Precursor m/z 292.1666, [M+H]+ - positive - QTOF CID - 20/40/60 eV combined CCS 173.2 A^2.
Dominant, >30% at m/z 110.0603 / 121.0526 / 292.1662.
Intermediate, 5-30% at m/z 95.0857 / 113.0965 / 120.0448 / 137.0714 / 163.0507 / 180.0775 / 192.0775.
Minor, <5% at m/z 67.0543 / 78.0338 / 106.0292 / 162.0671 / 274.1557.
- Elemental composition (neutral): C15H21N3O3
- Structure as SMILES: Cc1cc(-c2nnc(NCC3(C)CCOCC3)o2)c(C)o1
